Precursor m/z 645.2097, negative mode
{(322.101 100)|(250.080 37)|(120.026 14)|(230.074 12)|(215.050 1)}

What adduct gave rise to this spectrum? [2M-H]-. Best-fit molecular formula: C15H15F2N3O3. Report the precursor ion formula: C30H29F4N6O6-. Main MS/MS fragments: 322.101 C15H14F2N3O3-, 250.080 C12H10F2N3O-, 230.074 C12H9FN3O-, 120.026 C7H3FN-. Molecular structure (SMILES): OC(=O)CCN(Cc1cccc(F)c1F)C(=O)c1cnn(C)c1. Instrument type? Bruker timsTOF Pro 2. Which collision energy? stepped 20/40/60 eV. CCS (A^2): 234.7.
